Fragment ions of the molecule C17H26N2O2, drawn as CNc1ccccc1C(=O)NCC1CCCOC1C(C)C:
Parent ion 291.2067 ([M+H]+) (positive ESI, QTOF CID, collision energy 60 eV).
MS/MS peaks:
+++, 30-100%: [77.0391 [C6H5+] 79.0546 [C6H7+] 91.0548 [C7H7+] 106.0657 [C7H8N+] 116.0502 [C8H6N+] 134.0609 [C8H8NO+]]
++, 5-30%: [89.0394 [C7H5+] 132.0450 [C8H6NO+]]
Collision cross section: 172.9
